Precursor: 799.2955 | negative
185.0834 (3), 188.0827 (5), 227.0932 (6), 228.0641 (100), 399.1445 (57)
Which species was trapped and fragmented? [2M-H]-. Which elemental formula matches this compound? C21H19F3N4O. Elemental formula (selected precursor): C42H37F6N8O2-. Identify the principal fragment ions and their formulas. 228.0641 C11H9F3NO-; 227.0932 C12H11N4O-; 185.0834 C10H9N4-. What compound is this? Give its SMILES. Cc1nc(C(NC(=O)C2CC2c2ccc(C(F)(F)F)cc2)c2ccccc2)n[nH]1. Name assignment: N-[(5-methyl-1H-1,2,4-triazol-3-yl)(phenyl)methyl]-2-[4-(trifluoromethyl)phenyl]cyclopropane-1-carboxamide. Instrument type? Bruker timsTOF Pro 2. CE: 60 eV. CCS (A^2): 278.2.
